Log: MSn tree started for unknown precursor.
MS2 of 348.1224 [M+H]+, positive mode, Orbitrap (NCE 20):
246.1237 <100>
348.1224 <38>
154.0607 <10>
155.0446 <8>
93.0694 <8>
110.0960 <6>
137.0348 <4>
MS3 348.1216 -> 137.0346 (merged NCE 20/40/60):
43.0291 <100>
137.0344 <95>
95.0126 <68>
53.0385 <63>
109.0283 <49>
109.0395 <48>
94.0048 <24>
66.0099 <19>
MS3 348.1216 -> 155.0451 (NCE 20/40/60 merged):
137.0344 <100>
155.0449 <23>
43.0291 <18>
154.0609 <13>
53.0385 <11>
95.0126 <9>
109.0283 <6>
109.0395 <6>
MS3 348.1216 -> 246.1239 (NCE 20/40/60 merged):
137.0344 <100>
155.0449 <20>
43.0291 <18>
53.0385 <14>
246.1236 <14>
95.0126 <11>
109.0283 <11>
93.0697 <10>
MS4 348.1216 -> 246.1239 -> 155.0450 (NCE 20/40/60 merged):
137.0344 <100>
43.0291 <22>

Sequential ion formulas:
C16H19ClN5O2+ -(C10H14ClN3)-> C6H5N2O2+
C16H19ClN5O2+ -(C3H3ClN2)-> C13H16N3O2+
1. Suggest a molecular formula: C16H18ClN5O2
2. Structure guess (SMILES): Cn1nc(C(=O)N2C3CCC2CC(n2cc(Cl)cn2)C3)ccc1=O
